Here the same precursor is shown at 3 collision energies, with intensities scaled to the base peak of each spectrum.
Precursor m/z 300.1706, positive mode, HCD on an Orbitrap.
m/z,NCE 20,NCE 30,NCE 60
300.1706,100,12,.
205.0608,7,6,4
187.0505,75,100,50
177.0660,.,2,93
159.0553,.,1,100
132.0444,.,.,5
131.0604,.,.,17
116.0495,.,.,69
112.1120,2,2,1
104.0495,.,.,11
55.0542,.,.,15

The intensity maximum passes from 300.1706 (C17H22N3O2+) at low energy to 159.0553 (C9H7N2O+) at high energy.
- Adduct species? [M+H]+
- Neutral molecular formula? C17H21N3O2
- Name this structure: 1-[3-(4-methylazepane-1-carbonyl)phenyl]-2,3-dihydro-1H-imidazol-2-one
- Canonical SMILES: c1ccc(-n2cc[nH]c2=O)cc1C(=O)N1CCCC(C)CC1
